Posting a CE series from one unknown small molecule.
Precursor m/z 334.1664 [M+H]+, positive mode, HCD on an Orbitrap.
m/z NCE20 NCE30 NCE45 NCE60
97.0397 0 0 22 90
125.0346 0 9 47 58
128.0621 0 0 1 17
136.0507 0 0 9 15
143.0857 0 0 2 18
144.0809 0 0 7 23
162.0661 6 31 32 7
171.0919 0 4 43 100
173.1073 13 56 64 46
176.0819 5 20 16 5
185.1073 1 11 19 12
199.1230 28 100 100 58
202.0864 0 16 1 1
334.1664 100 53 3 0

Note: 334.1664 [C19H20N5O+] is the top peak at low CE, replaced by 171.0919 [C11H11N2+] once the energy is high.
1. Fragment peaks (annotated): 199.1230 C13H15N2+, 185.1073 C12H13N2+, 176.0819 C9H10N3O+, 173.1073 C11H13N2+, 171.0919 C11H11N2+, 162.0661 C8H8N3O+, 136.0507 C6H6N3O+
2. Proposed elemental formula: C19H19N5O
3. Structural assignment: c1cc(-c2cc3n(n2)CCCN(C(=O)c2cnccn2)C3)ccc1C
4. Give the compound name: 2-[2-(4-METHYLPHENYL)-4H,5H,6H,7H,8H-PYRAZOLO[1,5-A][1,4]DIAZEPINE-5-CARBONYL]PYRAZINE
